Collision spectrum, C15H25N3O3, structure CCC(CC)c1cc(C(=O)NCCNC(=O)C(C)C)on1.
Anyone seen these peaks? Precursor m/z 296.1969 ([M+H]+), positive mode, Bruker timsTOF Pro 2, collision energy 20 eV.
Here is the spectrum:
113.1077(3) 114.0917(17) 138.0665(10) 139.0508(9) 208.1450(54) 209.1292(100) 226.1554(88) 278.1864(3) 296.1972(23)
Collision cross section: 181.7
